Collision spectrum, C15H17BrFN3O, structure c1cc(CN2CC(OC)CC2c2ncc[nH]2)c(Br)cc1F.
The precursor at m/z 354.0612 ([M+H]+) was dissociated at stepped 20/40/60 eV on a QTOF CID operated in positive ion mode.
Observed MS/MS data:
#1 186.956:1000 C7H5BrF+
#2 286.024:565 C12H14BrFNO+
#3 108.038:178 C7H5F+
#4 253.998:70 C11H10BrFN+
#5 354.061:64 C15H18BrFN3O+
Collision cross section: 165.1
